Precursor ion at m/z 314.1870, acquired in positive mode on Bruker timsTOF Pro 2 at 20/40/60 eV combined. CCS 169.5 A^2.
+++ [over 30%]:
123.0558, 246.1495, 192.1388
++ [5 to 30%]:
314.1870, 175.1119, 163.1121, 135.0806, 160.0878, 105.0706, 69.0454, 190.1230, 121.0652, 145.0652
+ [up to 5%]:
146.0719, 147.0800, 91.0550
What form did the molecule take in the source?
[M+H]+
Which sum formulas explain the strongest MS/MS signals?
246.1495 C15H20NO2+, 192.1388 C12H18NO+, 123.0558 C6H7N2O+
State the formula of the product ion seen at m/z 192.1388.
C12H18NO+
What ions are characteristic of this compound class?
121.0652 = methoxybenzyl
Neutral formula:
C18H23N3O2
Functional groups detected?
amide; methoxy; benzene ring; pyrazole
Give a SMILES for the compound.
c1ccn(CCC(=O)N2CCc3ccc(OC)cc3C(C)C2)n1
